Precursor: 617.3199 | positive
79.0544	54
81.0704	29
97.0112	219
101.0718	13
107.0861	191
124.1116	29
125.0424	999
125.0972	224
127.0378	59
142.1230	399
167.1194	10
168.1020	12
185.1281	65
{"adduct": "[2M+H]+", "formula": "C16H24N2O2S", "fragments": "142.1230 C8H16NO+, 125.0972 C8H13O+, 125.0424 C7H9S+, 107.0861 C8H11+, 97.0112 C5H5S+", "groups": "urea; thiophene", "smiles": "CCC(NC(=O)NC1CCCC2OCCC12)c1cccs1", "instrument": "Bruker timsTOF Pro 2", "collision_energy": "60 eV", "ccs": "248.8"}
